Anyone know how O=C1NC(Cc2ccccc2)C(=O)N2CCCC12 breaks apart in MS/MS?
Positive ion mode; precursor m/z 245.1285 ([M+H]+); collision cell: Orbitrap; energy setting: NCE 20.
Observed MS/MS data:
245.1290 100 C14H17N2O2+
70.0649 50 C4H8N+
86.0961 37
120.0806 26 C8H10N+
217.1340 12 C13H17N2O+
